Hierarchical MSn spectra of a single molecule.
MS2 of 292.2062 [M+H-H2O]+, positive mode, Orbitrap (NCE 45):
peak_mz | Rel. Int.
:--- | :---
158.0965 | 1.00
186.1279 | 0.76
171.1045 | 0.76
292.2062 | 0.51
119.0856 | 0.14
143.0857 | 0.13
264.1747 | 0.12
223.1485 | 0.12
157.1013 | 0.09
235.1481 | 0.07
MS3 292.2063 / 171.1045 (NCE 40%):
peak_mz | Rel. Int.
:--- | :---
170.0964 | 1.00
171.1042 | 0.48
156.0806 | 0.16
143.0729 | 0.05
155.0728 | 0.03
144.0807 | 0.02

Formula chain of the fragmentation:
C21H26N+, minus C9H13 gives C12H13N+
formula	C21H27NO
smiles	Cc1cc(C)cc(C(O)(c2cc(C)cc(C)c2)C2CCCN2)c1
